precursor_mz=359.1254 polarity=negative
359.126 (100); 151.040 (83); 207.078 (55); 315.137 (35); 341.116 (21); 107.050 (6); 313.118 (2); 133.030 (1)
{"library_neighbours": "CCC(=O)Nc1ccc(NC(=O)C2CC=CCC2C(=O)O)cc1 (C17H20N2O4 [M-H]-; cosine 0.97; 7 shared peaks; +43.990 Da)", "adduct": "[M-H]-", "formula": "C18H20N2O6", "neutral_losses": "CO2 (carbon dioxide) to 315.137", "groups": "carboxylic acid; amide; methoxy; carbamate; benzene ring", "smiles": "COc1cc(NC(=O)C2CC=CCC2C(=O)O)ccc1N1CCOC1=O", "instrument": "Bruker timsTOF Pro 2", "collision_energy": "20 eV", "ccs": "192.8"}
